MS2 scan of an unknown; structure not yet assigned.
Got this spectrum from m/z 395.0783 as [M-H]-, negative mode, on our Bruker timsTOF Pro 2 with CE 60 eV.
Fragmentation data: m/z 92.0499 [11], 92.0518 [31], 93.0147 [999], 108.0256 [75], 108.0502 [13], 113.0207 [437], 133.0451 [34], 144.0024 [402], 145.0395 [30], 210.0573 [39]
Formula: C19H16ClF3N2O2
Smiles: O=C(Nc1ccc(F)cc1Cl)C1CCN(C(=O)c2ccc(F)cc2F)CC1
